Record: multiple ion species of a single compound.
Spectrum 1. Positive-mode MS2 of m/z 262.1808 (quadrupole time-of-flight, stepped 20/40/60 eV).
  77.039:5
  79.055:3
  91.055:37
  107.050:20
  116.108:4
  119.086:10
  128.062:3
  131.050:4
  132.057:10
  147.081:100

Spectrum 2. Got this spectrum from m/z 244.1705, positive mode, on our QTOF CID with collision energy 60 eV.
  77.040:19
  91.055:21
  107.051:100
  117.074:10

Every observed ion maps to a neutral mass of 261.1735 from 262.1808 as [M+H]+, 261.1738 from 244.1705 as [M+H-H2O]+.
Question: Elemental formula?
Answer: C16H23NO2
Question: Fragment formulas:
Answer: from the [M+H-H2O]+ precursor, 107.051 C7H7O+, 91.055 C7H7+, 77.040 C6H5+
Question: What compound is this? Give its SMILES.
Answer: OC1CCC(NC2CCCOc3ccccc32)CC1
